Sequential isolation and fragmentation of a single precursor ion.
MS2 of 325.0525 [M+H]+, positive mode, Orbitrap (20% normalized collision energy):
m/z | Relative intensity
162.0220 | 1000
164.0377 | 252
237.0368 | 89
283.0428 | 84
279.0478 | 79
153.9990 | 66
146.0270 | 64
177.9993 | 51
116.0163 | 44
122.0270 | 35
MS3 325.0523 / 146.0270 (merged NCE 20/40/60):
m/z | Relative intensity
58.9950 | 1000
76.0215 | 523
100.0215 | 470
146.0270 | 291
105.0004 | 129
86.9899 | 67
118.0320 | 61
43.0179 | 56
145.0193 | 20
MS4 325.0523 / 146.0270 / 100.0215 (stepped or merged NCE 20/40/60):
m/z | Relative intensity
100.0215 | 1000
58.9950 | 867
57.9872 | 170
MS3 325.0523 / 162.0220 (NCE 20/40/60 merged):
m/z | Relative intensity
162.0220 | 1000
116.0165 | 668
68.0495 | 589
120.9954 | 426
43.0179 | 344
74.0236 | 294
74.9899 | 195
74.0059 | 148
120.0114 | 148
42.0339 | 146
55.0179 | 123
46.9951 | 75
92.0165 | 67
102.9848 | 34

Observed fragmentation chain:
C10H17N2O6S2+, minus C5H9NO4S gives C5H8NO2S+, minus CH2O2 gives C4H6NS+
C10H17N2O6S2+, minus C5H9NO3S gives C5H8NO3S+
FORMULA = C10H16N2O6S2
NAME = N,N'-Diacetyl-L-cystine
SMILES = CC(=O)NC(CSSCC(NC(C)=O)C(=O)O)C(=O)O
